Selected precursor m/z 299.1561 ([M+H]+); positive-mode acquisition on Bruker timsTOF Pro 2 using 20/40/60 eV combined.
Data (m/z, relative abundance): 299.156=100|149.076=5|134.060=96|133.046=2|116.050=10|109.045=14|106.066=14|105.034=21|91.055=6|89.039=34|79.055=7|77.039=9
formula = C18H19FN2O
smiles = CC1c2c(F)cccc2CCN1C(=O)c1ccc(CN)cc1
